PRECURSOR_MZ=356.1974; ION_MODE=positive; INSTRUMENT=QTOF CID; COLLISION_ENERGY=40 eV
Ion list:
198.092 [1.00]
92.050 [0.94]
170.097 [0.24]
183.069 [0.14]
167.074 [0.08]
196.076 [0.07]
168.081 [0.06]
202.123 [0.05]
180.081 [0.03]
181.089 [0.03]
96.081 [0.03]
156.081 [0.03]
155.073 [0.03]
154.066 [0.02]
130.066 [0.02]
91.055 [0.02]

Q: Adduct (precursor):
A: [M+H]+
Q: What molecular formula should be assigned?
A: C20H25N3O3
Q: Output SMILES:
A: N1(Cc2ccccc2OCc2cccnc2)CCCC(O)(CC(N)=O)C1
